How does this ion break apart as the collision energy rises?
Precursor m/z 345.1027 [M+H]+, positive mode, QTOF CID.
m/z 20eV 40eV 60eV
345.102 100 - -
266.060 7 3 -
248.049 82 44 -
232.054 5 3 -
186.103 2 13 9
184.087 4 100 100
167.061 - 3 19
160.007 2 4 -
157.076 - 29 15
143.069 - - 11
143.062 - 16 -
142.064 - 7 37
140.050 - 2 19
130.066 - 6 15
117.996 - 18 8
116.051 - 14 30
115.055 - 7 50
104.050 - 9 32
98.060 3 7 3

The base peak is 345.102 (C16H17N4O3S+) when the collision energy is low and 184.087 (C11H10N3+) when it is high.
1. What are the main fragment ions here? 248.049 C11H10N3O2S+; 186.103 C11H12N3+; 184.087 C11H10N3+; 167.061 C11H7N2+; 157.076 C10H9N2+; 140.050 C10H6N+; 117.996 C3H4NO2S+
2. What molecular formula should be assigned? C16H16N4O3S
3. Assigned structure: Cc1cnc(NS(=O)(=O)c2c(C)noc2C)nc1-c1ccccc1
